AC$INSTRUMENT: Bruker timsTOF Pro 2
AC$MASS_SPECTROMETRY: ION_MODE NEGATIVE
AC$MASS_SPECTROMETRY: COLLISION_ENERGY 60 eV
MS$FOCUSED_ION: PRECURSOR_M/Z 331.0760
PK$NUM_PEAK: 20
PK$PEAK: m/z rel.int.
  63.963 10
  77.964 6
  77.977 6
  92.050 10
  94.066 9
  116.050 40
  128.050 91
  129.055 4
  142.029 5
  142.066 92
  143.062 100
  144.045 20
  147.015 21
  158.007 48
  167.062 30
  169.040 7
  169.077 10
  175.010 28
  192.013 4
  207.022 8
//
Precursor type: [M-H]-. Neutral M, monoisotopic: 332.0831. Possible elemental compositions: C16H16N2O4S (+0.6 ppm), C11H19F2O7P (-1.1 ppm), C12H15F2N4O3P (-5.1 ppm), C12H16N2O9 (-6.9 ppm); 87 CHNOPSFCl formulas within 10 ppm. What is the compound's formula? C16H16N2O4S. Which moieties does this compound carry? carboxylic acid, sulfonamide, benzene ring, pyridine, pyrrolidine. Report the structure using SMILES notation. O=C(O)C1CC2CCC1N2S(=O)(=O)c1cnc2ccccc2c1.
